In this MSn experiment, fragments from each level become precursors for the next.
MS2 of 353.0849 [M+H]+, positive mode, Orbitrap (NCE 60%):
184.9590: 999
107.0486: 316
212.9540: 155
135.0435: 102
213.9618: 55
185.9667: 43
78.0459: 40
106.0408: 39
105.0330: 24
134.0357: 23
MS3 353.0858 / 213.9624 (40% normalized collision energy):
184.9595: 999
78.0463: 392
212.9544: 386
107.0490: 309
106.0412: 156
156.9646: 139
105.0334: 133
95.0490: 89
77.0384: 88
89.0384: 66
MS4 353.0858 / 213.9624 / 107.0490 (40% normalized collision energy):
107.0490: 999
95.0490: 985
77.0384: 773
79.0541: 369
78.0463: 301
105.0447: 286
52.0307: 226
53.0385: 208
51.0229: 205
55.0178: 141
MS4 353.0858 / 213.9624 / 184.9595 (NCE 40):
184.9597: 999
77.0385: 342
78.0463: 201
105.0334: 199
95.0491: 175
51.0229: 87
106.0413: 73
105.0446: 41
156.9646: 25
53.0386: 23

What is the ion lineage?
C16H22BrN2O2+, minus C8H15N2 gives C8H7BrO2+, minus CHO gives C7H6BrO+
Q: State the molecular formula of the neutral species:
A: C16H21BrN2O2
Q: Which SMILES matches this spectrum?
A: COc1cc(CNC2CCCCC2)cc(Br)c1OCC#N
